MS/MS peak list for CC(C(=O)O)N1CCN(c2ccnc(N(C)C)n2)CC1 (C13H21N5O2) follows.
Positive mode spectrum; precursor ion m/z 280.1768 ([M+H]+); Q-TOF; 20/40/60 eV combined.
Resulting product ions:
[70.065, 46] [C4H8N+] [81.045, 41] [C4H5N2+] [93.045, 120] [C5H5N2+]
[95.061, 67] [C5H7N2+] [122.072, 138] [C6H8N3+] [139.098, 78] [C6H11N4+]
[151.099, 39] [C7H11N4+] [163.098, 38] [C8H11N4+] [165.114, 999] [C8H13N4+]
[191.130, 174] [C10H15N4+] [208.156, 58] [C10H18N5+] [280.177, 866] [C13H22N5O2+]
Ion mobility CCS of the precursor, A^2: 167.4
